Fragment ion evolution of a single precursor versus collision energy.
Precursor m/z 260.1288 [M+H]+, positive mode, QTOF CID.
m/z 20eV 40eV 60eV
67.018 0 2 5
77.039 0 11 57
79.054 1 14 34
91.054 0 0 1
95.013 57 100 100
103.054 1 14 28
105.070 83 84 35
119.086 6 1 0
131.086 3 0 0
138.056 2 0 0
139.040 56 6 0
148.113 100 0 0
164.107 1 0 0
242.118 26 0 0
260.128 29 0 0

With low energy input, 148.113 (C10H14N+) is the prominent product ion; with high energy input, 95.013 (C5H3O2+) is.
formula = C15H17NO3
smiles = O=C(c1ccoc1)N(CCO)CCc1ccccc1
